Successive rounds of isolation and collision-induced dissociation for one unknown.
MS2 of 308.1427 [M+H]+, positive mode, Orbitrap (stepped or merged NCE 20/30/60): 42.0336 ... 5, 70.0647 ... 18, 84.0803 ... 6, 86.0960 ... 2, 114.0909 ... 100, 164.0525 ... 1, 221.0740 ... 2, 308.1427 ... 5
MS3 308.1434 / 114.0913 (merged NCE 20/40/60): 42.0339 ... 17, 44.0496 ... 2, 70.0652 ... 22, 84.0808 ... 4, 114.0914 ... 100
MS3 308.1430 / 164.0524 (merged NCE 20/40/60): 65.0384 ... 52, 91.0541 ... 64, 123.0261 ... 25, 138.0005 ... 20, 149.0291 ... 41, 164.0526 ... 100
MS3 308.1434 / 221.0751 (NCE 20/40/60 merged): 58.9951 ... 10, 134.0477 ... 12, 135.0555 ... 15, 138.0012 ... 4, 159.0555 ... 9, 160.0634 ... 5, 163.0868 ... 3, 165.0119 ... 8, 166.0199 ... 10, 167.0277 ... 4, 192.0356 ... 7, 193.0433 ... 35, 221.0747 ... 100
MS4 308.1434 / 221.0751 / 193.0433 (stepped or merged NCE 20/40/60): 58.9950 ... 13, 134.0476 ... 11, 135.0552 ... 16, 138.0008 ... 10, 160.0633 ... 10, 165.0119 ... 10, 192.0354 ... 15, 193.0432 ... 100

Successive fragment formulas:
C15H22N3O2S+, minus C9H10N2OS gives C6H12NO+
C15H22N3O2S+, minus C4H9NO gives C11H13N2OS+, minus C2H4 gives C9H9N2OS+
Anyone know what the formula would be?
C15H21N3O2S
Compound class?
Organoheterocyclic compounds / Benzimidazoles
Molecular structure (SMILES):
C1CN(CCSc2nc3ccc(OCC)cc3[nH]2)CCO1
What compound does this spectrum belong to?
Fabomotizole
